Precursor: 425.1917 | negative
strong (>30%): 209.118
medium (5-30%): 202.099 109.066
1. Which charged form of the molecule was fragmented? [M+Cl]-
2. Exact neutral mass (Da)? 390.2218
3. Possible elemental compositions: C18H35ClN4OS (+0.7 ppm), C15H30N6O6 (-1.0 ppm), C16H28F6N4 (+1.2 ppm), C20H32F2O5 (+1.3 ppm), C14H33F2N4O4P (+4.0 ppm); 28 CHNOPSFCl formulas within 5 ppm
4. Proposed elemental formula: C20H32F2O5
5. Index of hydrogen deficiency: 4
6. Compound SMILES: CCCCC(F)(F)C1(O)CCC2C(CC(=O)C2CCCCCCC(=O)O)O1
7. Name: Lubiprostone
8. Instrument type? Orbitrap ID-X
9. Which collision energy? 60% (normalized)
